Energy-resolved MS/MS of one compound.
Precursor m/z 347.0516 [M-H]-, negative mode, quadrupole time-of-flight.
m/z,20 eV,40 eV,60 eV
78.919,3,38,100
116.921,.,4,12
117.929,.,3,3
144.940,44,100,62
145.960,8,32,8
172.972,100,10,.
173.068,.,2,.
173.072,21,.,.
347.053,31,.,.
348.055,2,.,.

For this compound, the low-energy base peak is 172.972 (C5H6BrN2-) and the high-energy base peak is 78.919 (Br-).
{"formula": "C15H17BrN4O", "smiles": "c1nn(CC)c(C(=O)NC(c2cccnc2)C2CC2)c1Br", "name": "4-bromo-N-[cyclopropyl(pyridin-3-yl)methyl]-1-ethyl-1H-pyrazole-5-carboxamide"}
